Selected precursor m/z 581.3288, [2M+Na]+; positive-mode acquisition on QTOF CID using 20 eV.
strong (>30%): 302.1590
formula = C13H21N5O2
fragments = 302.1590 C13H21N5NaO2+
